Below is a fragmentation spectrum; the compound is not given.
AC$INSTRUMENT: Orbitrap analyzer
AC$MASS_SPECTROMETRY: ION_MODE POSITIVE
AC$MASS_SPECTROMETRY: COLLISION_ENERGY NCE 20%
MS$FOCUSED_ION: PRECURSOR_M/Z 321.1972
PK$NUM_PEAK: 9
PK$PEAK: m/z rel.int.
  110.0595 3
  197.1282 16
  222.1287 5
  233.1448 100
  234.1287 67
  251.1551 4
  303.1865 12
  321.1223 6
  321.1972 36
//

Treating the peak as [M+H]+ leaves a neutral of 321.1972 - 1.0073 = 320.1899 Da.
Candidates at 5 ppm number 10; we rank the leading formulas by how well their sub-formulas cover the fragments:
C18H25FN2O2 -0.3 ppm, 99%
C8H23F3N8O2 +1.0 ppm, 96%
C11H22F2N8O +4.6 ppm, 87%
Looks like C18H25FN2O2 is the answer: fragments fit, -0.3 ppm, RDBE 7.
Proposed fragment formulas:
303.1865 C18H24FN2O+, loss of water (H2O)
234.1287 C14H17FNO+, loss of C4H9NO
233.1448 C14H18FN2+, loss of C4H8O2
222.1287 C13H17FNO+, loss of C5H9NO
197.1282 C10H17N2O2+, loss of C8H9F
The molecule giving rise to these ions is C1(=O)CCCCN1C(CNC(=O)C(C)C)Cc1cccc(F)c1 (C18H25FN2O2).
